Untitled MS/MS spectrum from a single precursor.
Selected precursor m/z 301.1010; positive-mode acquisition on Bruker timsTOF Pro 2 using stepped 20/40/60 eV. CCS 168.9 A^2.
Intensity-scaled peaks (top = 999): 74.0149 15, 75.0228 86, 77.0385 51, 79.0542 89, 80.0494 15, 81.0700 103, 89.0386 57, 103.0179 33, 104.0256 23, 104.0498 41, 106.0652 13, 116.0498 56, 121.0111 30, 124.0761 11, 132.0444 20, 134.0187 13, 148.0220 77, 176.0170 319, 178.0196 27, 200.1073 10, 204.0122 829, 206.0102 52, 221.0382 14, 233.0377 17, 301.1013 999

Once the [M+H]+ adduct is accounted for, M = 301.1010 - 1.0073 = 300.0937 Da.
Mass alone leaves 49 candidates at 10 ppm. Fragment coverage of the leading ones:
C7H18FN6O2PS +1.2 ppm, 85%
C10H15F3N2O5 +1.4 ppm, 73%
C16H16N2O2S +1.6 ppm, 93%
Since C16H16N2O2S explains more fragment intensity than any rival, it was chosen (+1.6 ppm, RDBE 10).
Which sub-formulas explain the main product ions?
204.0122 C10H6NO2S+, loss of C6H11N
176.0170 C9H6NOS+, loss of C7H11NO
81.0700 C6H9+, loss of C10H8N2O2S
79.0542 C6H7+, loss of C10H10N2O2S
75.0228 C6H3+, loss of C10H14N2O2S
Formula C16H16N2O2S - structure C12CCC(C1)CN2C(=O)c1cccc(Oc2nccs2)c1.
